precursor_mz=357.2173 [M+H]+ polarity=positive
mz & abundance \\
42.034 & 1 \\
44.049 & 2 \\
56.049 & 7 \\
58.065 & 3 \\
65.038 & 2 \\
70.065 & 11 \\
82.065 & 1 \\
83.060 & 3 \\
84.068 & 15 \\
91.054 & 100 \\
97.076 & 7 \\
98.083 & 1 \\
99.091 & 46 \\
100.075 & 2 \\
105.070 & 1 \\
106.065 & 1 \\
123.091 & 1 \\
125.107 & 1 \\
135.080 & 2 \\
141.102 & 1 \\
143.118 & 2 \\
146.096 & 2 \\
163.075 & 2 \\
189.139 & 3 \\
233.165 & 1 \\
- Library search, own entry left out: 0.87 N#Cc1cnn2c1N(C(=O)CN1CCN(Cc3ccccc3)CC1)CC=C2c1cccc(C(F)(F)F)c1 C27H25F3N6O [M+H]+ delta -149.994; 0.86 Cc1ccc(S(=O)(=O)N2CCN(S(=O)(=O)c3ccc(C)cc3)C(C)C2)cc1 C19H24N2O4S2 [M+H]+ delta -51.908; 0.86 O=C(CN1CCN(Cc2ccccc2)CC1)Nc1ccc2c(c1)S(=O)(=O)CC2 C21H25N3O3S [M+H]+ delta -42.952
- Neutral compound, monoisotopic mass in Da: 356.2100
- Formula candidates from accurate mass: C21H28N2O3 (+0.1 ppm), C19H30F2N2S (+0.7 ppm), C13H32N4O5S (+1.9 ppm), C17H32F3O2P (+2.3 ppm), C16H31F3N2OS (-2.5 ppm); 19 CHNOPSFCl formulas within 5 ppm
- Formula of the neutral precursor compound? C21H28N2O3
- What's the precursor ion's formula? C21H29N2O3+
- Top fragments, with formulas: 99.091 C5H11N2+, 91.054 C7H7+, 84.068 C4H8N2+, 70.065 C4H8N+, 56.049 C3H6N+
- Give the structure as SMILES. COc1cccc(OCC(O)CN2CCN(Cc3ccccc3)CC2)c1
- Which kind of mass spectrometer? Orbitrap ID-X
- Which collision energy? NCE 60%
